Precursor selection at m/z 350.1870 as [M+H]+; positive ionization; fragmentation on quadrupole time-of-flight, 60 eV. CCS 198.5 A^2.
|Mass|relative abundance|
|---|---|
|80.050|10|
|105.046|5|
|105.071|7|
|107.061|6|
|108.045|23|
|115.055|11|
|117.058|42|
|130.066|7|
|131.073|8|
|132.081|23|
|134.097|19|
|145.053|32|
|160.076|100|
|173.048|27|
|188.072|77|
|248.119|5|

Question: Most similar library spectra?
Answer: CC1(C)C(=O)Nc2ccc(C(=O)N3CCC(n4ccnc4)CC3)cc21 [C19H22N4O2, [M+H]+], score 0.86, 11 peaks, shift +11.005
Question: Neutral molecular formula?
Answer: C21H23N3O2
Question: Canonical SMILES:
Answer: CC1(C)C(=O)Nc2ccc(C(=O)N3CC(C)(C)C3c3cccnc3)cc21
